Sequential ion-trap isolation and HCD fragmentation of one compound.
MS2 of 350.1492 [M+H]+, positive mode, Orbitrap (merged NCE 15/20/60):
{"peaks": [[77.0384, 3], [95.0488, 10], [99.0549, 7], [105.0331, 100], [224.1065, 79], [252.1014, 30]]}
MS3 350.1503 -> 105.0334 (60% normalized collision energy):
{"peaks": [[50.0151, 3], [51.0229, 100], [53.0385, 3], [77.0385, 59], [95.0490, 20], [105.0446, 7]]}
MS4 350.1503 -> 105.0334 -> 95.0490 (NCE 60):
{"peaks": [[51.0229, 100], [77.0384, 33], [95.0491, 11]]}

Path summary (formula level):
C20H20N3O3+ -(C13H15N3O2)-> C7H5O+
formula: C20H19N3O3
smiles: c1(C)cc(NC(=O)C(Cc2ccccc2)NC(=O)c2ccccc2)no1
